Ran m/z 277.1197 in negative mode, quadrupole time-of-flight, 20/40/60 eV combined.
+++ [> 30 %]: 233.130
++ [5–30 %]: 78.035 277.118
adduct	[M-H]-
candidate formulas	C14H24ClFS (-0.5 ppm), C14H18N2O4 (+1.1 ppm), C9H19ClN6O2 (+4.2 ppm), C9H18F4N2O3 (+5.8 ppm); 19 CHNOPSFCl formulas within 10 ppm
formula	C14H18N2O4
precursor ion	C14H17N2O4-
fragments	233.130 C13H17N2O2-; 78.035 C5H4N-
neutral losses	CO2 (carbon dioxide) to 233.130
rdbe	7
groups	carboxylic acid; amide; pyridine
smiles	CC(NC(=O)c1ccc(C(=O)O)nc1)C1CCOCC1
